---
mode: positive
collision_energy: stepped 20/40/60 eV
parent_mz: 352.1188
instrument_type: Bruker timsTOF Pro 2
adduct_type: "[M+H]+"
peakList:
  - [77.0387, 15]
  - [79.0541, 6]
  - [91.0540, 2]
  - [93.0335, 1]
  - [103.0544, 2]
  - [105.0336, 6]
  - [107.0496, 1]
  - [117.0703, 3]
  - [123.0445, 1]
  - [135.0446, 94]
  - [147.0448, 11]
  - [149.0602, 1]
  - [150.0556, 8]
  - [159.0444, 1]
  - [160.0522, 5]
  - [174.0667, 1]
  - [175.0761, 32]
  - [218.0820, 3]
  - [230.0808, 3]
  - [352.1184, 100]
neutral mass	351.1107
precursor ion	C20H18NO5+
fragments	175.0761 C11H11O2+, 160.0522 C10H8O2+, 150.0556 C8H8NO2+, 147.0448 C9H7O2+, 135.0446 C8H7O2+, 105.0336 C7H5O+, 79.0541 C6H7+, 77.0387 C6H5+
diagnostic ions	135.0446 = methylenedioxybenzyl or methoxybenzoyl, 77.0387 = phenyl
formula	C20H17NO5
rdbe	13
groups	amide; benzene ring
smiles	CCc1ccc2oc(C(=O)NCc3ccc4c(c3)OCO4)cc(=O)c2c1
